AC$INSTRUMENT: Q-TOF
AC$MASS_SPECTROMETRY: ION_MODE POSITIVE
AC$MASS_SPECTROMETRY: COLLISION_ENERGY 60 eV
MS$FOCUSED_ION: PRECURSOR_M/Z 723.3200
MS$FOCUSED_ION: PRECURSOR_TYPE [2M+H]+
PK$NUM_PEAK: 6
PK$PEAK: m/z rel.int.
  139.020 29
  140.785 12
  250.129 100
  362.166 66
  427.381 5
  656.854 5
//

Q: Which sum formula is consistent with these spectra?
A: C17H23N5O2S
Q: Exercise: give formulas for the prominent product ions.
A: 139.020 C7H7OS+
Q: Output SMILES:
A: CCc1ccc(C(=O)Nc2ncn(CC(=O)N3CCCCCC3)n2)s1
